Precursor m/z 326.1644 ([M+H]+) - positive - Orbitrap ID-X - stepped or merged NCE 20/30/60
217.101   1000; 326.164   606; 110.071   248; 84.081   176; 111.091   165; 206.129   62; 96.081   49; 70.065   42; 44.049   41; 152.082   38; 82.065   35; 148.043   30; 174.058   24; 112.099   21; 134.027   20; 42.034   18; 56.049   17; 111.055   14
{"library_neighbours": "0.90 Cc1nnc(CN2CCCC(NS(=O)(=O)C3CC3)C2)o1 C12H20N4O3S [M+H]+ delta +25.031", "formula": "C14H23N5O2S", "precursor_ion": "C14H24N5O2S+", "diagnostic_ions": "84.081 = tetrahydropyridinium (piperidine type)", "rdbe": "6", "smiles": "O=S(=O)(NC1CCCN(Cc2nnc3n2CCC3)C1)C1CC1"}
